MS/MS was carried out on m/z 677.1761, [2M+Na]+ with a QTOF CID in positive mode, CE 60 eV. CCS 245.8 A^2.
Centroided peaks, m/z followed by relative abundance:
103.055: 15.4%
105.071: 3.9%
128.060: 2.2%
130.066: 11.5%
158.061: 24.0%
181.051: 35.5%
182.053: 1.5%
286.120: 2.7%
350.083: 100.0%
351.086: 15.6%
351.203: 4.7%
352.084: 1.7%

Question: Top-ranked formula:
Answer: C18H17NO3S
Question: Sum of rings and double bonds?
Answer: 11
Question: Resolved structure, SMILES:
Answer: c1c(C)cccc1CS(=O)(=O)Cc1coc(-c2ccccc2)n1
